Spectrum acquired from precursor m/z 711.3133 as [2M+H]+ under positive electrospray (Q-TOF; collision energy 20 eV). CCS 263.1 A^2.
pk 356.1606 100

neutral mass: 355.1532
formula: C19H21N3O4
fragments: 356.1606 C19H22N3O4+
